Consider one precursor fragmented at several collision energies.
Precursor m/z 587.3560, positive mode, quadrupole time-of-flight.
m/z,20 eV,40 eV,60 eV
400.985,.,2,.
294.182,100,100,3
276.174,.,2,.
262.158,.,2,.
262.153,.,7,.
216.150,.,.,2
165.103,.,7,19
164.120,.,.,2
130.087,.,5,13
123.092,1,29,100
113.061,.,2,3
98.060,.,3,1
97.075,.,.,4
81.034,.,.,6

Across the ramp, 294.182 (C15H24N3O3+) is the base peak at the low end and 123.092 (C7H11N2+) at the high end.
Question: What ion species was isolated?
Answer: [2M+H]+
Question: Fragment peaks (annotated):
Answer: 294.182 C15H24N3O3+; 165.103 C9H13N2O+; 130.087 C6H12NO2+; 123.092 C7H11N2+
Question: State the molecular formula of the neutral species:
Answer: C15H23N3O3
Question: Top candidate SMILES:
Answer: COC(=O)C1(CNC(=O)CC(C)c2c(C)n[nH]c2C)CC1
